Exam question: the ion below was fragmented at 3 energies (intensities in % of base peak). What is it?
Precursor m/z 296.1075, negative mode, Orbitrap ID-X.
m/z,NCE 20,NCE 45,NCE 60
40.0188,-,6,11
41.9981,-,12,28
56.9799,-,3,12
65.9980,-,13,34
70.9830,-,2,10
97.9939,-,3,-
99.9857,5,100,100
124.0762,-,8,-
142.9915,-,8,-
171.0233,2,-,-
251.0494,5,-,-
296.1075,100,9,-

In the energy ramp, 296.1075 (C13H18N3O3S-) starts as the base peak and 99.9857 (C3H2NOS-) ends as it.
Which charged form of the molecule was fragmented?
[M-H]-
Give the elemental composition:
C13H19N3O3S
Molecular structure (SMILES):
CCNC(=O)CC1CCCCN1C(=O)c1csc(=O)[nH]1
